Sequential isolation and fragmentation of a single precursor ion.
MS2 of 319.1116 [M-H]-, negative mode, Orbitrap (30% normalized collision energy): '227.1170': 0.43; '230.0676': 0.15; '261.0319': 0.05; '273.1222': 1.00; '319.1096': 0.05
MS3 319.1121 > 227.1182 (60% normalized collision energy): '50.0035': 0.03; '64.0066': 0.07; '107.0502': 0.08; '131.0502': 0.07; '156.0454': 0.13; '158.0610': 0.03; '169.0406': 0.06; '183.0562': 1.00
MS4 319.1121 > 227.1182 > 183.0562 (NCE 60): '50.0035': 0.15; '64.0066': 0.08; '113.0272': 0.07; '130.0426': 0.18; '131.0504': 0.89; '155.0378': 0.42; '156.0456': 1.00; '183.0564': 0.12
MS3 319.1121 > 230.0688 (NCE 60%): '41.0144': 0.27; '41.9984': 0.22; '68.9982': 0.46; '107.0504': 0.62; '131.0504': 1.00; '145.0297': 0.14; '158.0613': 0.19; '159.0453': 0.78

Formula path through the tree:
C16H19N2O3S- -(C2H4O2S)-> C14H15N2O- -(C3H8)-> C11H7N2O-
C16H19N2O3S- -(C4H9S)-> C12H10N2O3-
Formula	C16H20N2O3S
Smiles	CCCOc1ccc(Cc2c(O)nc(SC)[nH]c2=O)cc1C
